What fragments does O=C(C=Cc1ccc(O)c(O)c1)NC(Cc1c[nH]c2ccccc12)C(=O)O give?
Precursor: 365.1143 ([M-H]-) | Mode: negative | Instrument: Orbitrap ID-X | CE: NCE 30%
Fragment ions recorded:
135.044: 100.0 (C8H7O2-) | 229.061: 56.0 (C12H9N2O3-) | 186.055: 33.7 (C11H8NO2-) | 161.024: 33.1 (C9H5O3-) | 100.003: 28.1 (C3H2NO3-) | 142.066: 9.2 (C10H8N-) | 203.082: 7.0 (C11H11N2O2-) | 185.071: 3.1 (C11H9N2O-)
